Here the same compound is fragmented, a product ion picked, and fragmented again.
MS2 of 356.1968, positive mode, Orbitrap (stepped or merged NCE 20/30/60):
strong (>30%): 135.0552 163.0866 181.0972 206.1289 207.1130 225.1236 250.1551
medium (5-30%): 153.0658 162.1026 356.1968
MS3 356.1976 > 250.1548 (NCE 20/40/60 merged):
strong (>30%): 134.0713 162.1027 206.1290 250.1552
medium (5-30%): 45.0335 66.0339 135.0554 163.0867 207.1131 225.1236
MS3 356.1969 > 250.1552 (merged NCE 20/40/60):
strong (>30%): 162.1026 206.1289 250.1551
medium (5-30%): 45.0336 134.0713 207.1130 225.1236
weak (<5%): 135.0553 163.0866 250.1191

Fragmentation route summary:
C20H26N3O3+ -(C7H6O)-> C13H20N3O2+
C20H26N3O3+ -(C7H6O)-> C13H20N3O2+
Adduct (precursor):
[M+H]+
Formula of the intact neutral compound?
C20H25N3O3
Output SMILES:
CCn1nc(C(=O)N2CCOc3ccccc3C2)c2c1C(C)OC(C)C2
